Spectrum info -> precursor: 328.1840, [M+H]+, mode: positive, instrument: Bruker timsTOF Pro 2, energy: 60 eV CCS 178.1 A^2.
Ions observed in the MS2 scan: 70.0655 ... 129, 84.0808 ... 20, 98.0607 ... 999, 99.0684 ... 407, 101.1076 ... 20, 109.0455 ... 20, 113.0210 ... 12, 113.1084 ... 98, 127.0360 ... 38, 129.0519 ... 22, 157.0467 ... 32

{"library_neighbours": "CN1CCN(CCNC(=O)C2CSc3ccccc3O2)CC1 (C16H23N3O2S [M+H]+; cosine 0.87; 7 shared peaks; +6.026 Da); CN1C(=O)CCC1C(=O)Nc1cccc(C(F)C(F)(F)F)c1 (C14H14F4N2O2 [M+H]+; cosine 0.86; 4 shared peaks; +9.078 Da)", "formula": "C16H23F2N3O2", "precursor_ion": "C16H24F2N3O2+", "fragments": "157.0467 C8H7F2O+, 127.0360 C7H5F2+, 113.1084 C6H13N2+, 99.0684 C5H9NO+, 98.0607 C5H8NO+, 70.0655 C4H8N+", "smiles": "CC(Oc1ccc(F)c(F)c1)C(=O)NCCN1CCN(C)CC1"}
